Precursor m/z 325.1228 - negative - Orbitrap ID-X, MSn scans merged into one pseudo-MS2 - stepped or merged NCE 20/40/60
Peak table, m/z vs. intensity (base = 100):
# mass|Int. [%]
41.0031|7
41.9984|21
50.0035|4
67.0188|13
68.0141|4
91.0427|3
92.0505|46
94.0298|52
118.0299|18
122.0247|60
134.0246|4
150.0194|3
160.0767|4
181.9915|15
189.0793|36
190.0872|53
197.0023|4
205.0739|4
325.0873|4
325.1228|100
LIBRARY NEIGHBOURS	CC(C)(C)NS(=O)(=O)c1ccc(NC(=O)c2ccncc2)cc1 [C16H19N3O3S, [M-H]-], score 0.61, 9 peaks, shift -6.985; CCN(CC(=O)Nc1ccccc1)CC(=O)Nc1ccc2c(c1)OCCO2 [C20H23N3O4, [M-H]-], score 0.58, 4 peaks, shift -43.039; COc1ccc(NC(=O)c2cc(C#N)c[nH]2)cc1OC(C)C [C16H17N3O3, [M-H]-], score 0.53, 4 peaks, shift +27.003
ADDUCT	[M-H]-
NEUTRAL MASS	326.1300
FORMULA	C15H22N2O4S
FRAGMENTS	190.0872 C11H12NO2-; 94.0298 C5H4NO-; 92.0505 C6H6N-
SMILES	CC(C)(C)NS(=O)(=O)c1ccc(NC(=O)C2CCCO2)cc1
